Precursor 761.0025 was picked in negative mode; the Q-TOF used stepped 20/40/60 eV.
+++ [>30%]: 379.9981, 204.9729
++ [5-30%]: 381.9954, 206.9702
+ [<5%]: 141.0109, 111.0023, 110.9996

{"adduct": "[2M-H]-", "formula": "C14H11ClF3NO4S"}
